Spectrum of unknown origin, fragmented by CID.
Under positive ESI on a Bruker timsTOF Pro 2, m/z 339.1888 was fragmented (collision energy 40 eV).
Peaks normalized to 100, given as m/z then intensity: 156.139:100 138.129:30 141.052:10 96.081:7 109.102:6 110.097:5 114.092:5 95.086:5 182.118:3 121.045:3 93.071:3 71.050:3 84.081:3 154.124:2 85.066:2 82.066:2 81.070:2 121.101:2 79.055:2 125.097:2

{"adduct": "[M+H]+", "neutral_mass": "338.1806", "precursor_ion": "C18H25F2N2O2+", "fragments": "156.139 C9H18NO+, 141.052 C8H7F2+, 138.129 C9H16N+, 109.102 C8H13+, 96.081 C6H10N+", "diagnostic_ions": "84.081 = tetrahydropyridinium (piperidine type)", "formula": "C18H24F2N2O2", "rdbe": "7", "groups": "urea; benzene ring; piperidine; aryl fluoride", "name": "N-[2-(2,5-difluorophenyl)ethyl]-4-(oxolan-2-yl)piperidine-1-carboxamide", "smiles": "O=C(NCCc1cc(F)ccc1F)N1CCC(C2CCCO2)CC1"}
